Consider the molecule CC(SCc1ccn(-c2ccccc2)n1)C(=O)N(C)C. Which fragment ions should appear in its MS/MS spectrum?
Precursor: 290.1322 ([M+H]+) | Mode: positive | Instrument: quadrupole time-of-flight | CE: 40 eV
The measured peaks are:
# short (below 5%)
77.0391 / 103.0546 / 156.0687
# medium (5-30%)
116.0498 / 117.0575 / 130.0655
# tall (above 30% of base peak)
157.0766
Collision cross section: 164.4
